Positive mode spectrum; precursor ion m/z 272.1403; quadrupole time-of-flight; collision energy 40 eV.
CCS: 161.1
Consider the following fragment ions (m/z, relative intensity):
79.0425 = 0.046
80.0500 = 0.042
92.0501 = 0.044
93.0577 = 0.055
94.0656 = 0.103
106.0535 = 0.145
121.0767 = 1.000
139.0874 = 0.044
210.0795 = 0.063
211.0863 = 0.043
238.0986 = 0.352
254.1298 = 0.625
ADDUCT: [M+H]+
FORMULA: C15H17N3O2
SMILES: Cc1cccc(O)c1NC(=O)c1cc(N(C)C)ccn1
